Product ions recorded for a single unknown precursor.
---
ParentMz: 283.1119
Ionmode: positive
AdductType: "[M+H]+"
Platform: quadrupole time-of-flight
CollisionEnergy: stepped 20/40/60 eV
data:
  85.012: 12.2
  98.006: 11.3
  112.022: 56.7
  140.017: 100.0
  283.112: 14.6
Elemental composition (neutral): C13H18N2O3S. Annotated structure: CC1CN(C(=O)CCc2cscn2)CCC1C(=O)O.
